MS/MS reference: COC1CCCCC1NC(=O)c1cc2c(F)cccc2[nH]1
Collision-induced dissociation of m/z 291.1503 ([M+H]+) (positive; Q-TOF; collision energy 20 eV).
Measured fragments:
**Strong (> 30 %)** 162.0357, 259.1244
**Medium (5–30 %)** 81.0705, 98.0969, 130.1235, 179.0626, 291.1514
**Weak (≤ 5 %)** 136.0566
